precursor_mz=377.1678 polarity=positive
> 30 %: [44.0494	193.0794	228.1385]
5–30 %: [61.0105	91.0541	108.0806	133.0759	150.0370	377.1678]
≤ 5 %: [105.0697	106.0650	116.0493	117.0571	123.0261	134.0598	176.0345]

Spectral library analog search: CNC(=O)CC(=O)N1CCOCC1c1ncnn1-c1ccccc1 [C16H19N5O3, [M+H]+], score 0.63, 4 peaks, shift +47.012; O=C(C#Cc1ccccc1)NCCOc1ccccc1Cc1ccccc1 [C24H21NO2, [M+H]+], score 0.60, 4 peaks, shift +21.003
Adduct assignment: [M+H]+
Mass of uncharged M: 376.1609
From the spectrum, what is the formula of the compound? C23H24N2OS
Label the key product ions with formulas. 193.0794 C10H13N2S+; 150.0370 C8H8NS+; 133.0759 C8H9N2+; 108.0806 C7H10N+; 106.0650 C7H8N+; 91.0541 C7H7+
Structure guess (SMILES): Cc1ccccc1NC(S)=NCCOc1ccccc1Cc1ccccc1
Which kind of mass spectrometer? Orbitrap ID-X
Energy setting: merged NCE 20/30/60
